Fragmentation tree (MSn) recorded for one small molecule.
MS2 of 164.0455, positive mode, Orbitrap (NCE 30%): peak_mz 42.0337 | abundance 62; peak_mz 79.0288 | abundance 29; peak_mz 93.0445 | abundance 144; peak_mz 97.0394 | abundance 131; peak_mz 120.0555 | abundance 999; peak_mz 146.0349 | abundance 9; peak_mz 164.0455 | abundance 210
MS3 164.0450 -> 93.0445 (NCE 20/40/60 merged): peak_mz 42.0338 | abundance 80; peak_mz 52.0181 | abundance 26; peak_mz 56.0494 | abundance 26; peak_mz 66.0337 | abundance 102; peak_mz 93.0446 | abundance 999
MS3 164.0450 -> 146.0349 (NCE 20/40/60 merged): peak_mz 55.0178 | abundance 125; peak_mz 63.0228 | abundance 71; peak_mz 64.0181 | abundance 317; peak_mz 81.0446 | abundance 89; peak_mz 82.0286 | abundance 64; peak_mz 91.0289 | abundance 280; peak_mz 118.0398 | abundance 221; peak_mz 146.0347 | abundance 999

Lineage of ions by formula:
C7H6N3O2+ -(H2O)-> C7H4N3O+
Precursor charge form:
[M+H]+
Based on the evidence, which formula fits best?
C7H5N3O2
Can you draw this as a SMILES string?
O=C(O)c1cnc2cccnn12
Give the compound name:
imidazo[1,2-b]pyridazine-3-carboxylic acid
